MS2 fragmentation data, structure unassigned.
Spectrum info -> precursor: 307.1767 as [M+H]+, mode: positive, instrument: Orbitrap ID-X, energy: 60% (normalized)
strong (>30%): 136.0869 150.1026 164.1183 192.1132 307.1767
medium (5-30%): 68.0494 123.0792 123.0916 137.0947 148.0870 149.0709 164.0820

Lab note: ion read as [M+H]+, so M = 307.1767 - 1.0073 = 306.1694 Da.
Q: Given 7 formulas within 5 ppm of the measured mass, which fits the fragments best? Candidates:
C15H22N4O3 +0.8 ppm, 100%
C13H24F2N4S +1.5 ppm, 59%
C12H23FN4O4 -3.0 ppm, 15%
C9H23N8O2P +4.1 ppm, 90%
Best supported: C15H22N4O3, mass error +0.8 ppm, RDBE 7.
Breaking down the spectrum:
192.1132 C10H14N3O+, loss of C5H9NO2
164.1183 C9H14N3+, loss of C6H9NO3
150.1026 C8H12N3+, loss of C7H11NO3
149.0709 C8H9N2O+, loss of C7H14N2O2
137.0947 C7H11N3+, loss of C8H12NO3
136.0869 C7H10N3+, loss of C8H13NO3
123.0916 C7H11N2+, loss of C8H12N2O3
Fragment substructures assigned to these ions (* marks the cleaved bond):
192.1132 *C1CN(c2cc(CC)ncn2)CCO1
164.1183 *CCN(C*)c1cc(CC)ncn1
All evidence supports C15H22N4O3 with the connectivity O1CCN(c2cc(CC)ncn2)CC1C(=O)N1CCOCC1.
